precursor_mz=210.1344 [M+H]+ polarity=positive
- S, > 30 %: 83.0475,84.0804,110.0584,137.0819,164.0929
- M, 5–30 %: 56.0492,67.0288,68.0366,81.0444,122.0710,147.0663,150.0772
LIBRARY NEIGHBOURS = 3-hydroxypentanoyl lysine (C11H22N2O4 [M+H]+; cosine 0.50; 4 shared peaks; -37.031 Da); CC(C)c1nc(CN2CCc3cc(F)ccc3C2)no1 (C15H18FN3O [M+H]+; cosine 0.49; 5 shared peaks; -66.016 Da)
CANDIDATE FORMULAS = C9H15N5O (-2.6 ppm), C8H19NO5 (+3.8 ppm)
FORMULA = C9H15N5O
FRAGMENTS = 164.0929 C7H10N5+; 150.0772 C6H8N5+; 147.0663 C7H7N4+; 137.0819 C6H9N4+; 110.0584 C4H6N4+; 84.0804 C5H10N+; 83.0475 C3H5N3+; 56.0492 C3H6N+
DIAGNOSTIC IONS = 84.0804 = tetrahydropyridinium (piperidine type)
RDBE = 5
SMILES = N=c1nc(N2CCCCC2)cc(N)n1O
NAME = minoxidil
INSTRUMENT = Orbitrap ID-X
COLLISION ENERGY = 60% (normalized)
